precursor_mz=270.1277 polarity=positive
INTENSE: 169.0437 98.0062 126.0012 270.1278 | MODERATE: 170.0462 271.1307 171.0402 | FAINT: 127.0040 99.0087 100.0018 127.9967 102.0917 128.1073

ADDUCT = [M+H]+
FORMULA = C12H19N3O2S
FRAGMENTS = 169.0437 C7H9N2OS+, 126.0012 C5H4NOS+, 98.0062 C4H4NS+
RDBE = 5
SMILES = Cc1ncc(C(=O)NCCN2CCOCC2C)s1
INSTRUMENT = Bruker timsTOF Pro 2
COLLISION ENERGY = stepped 20/40/60 eV
CCS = 161.3
